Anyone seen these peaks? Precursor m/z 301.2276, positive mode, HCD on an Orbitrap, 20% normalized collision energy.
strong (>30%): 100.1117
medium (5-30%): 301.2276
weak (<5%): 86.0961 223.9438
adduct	[M+H]+
formula	C19H28N2O
precursor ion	C19H29N2O+
groups	amide; tertiary amine; benzene ring
smiles	CCN(CC)C(C)C(=O)Nc1c2c(cc3c1CCC3)CCC2
